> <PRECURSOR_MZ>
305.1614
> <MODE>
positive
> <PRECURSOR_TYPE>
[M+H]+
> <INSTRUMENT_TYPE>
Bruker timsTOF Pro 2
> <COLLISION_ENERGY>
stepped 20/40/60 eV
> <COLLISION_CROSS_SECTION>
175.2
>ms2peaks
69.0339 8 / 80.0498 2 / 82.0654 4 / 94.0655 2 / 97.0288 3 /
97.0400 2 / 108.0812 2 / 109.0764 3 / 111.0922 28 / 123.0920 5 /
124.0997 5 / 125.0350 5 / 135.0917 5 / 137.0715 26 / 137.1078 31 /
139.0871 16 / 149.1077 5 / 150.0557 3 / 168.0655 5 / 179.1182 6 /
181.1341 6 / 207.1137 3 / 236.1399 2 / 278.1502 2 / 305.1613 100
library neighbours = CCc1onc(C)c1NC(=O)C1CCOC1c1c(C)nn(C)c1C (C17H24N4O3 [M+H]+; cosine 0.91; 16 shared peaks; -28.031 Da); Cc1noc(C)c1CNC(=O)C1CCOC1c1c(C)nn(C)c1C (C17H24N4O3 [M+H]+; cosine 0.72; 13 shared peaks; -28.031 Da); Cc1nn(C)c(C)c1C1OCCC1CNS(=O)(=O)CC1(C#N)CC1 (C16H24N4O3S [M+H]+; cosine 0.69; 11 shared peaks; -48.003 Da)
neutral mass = 304.1535
formula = C15H20N4O3
fragments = 181.1341 C10H17N2O+, 179.1182 C10H15N2O+, 139.0871 C7H11N2O+, 137.1078 C8H13N2+, 137.0715 C7H9N2O+, 125.0350 C5H5N2O2+, 111.0922 C6H11N2+, 69.0339 C4H5O+
smiles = c1(C2OCCC2C(=O)Nc2cnoc2C)c(C)nn(C)c1C
